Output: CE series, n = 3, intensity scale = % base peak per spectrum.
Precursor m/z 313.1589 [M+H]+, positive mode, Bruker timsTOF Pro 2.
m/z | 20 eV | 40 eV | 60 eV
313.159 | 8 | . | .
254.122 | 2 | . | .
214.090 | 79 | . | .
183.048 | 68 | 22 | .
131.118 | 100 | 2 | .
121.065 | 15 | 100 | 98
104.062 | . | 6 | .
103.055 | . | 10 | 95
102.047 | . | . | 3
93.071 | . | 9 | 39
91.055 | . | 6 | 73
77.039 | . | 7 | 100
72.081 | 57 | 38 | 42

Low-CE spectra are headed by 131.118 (C6H15N2O+); high-CE spectra are headed by 77.039 (C6H5+).
1. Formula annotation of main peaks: 214.090 C10H16NO2S+, 183.048 C9H11O2S+, 131.118 C6H15N2O+, 121.065 C8H9O+, 103.055 C8H7+, 91.055 C7H7+, 77.039 C6H5+, 72.081 C4H10N+
2. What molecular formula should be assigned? C15H24N2O3S
3. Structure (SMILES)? S(C)(=O)(=O)c1ccc(C(C)N(C)C(=O)C(N)CCC)cc1
